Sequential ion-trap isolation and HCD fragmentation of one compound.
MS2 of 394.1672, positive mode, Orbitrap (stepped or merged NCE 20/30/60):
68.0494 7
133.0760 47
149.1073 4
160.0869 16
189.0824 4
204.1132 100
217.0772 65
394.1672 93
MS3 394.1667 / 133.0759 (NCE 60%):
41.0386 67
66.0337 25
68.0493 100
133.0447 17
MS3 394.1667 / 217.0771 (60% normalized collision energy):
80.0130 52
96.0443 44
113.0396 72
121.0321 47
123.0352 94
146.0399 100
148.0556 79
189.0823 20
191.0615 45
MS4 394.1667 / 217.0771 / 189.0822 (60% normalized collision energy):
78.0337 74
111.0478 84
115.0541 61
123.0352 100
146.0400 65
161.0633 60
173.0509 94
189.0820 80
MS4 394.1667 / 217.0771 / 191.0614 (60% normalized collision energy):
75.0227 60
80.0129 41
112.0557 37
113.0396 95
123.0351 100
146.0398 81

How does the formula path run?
C21H21FN5O2+, minus C13H12FN3O2 gives C8H9N2+
C21H21FN5O2+, minus C9H11N3O gives C12H10FN2O+, minus CO gives C11H10FN2+
C21H21FN5O2+, minus C9H11N3O gives C12H10FN2O+, minus C2H2 gives C10H8FN2O+
Which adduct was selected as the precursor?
[M+H]+
Which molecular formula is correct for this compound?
C21H20FN5O2
Annotation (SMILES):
Cc1cc(C(=O)NCCn2nc(-c3ccc(F)cc3)ccc2=O)nc(C2CC2)n1
